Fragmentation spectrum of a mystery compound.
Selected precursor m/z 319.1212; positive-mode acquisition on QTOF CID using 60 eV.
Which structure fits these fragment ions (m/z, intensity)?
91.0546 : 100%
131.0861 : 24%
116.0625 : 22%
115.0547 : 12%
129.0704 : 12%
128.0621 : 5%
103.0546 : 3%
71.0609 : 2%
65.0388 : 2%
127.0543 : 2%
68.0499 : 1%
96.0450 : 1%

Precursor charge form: [M+H]+. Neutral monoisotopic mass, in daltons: 318.1135. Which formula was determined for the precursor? C17H20ClN2O2+. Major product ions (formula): 131.0861 C10H11+; 129.0704 C10H9+; 116.0625 C9H8+; 115.0547 C9H7+; 91.0546 C7H7+. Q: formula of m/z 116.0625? C9H8+. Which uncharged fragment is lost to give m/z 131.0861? C7H9ClN2O2. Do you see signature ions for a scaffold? 91.0546 = benzyl/tropylium. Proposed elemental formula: C17H19ClN2O2. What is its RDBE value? 9. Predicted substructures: amide; benzene ring; aryl chloride. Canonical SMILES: C(C(=O)N(C)C1CCc2ccccc2C1)c1c(C)noc1Cl.
